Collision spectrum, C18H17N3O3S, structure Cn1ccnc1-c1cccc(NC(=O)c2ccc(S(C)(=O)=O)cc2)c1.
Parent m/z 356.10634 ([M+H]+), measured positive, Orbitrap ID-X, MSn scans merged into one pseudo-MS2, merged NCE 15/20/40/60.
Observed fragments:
51.02293 | 9 / 77.03851 | 8 / 95.04906 | 9 / 105.03338 | 100 / 156.06807 | 5 / 157.07592 | 7 / 172.08699 | 5 / 173.07106 | 2 / 173.09491 | 3 / 193.08872 | 2 / 198.06612 | 2 / 200.08188 | 6 / 248.11830 | 16 / 276.11326 | 41 / 277.12115 | 8 / 356.10579 | 91
